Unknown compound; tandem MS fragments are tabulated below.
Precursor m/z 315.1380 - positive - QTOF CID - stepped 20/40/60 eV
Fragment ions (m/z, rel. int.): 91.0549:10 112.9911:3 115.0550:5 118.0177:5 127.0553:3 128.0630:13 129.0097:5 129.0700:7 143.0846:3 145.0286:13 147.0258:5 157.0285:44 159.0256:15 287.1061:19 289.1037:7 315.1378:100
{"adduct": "[M+H]+", "neutral_mass": "314.1298", "precursor_ion": "C17H20ClN4+", "fragments": "287.1061 C15H16ClN4+, 157.0285 C5H6ClN4+, 145.0286 C4H6ClN4+, 128.0630 C10H8+, 91.0549 C7H7+", "neutral_losses": "C2H4 (ethylene) to 287.1061", "diagnostic_ions": "91.0549 = benzyl/tropylium", "formula": "C17H19ClN4", "rdbe": "10", "groups": "aniline nitrogen, benzene ring, pyrrolidine, pyrimidine, aryl chloride", "name": "5-chloro-6-{8-phenyl-6-azaspiro[3.4]octan-6-yl}pyrimidin-4-amine", "smiles": "Nc1ncnc(N2CC(c3ccccc3)C3(CCC3)C2)c1Cl"}
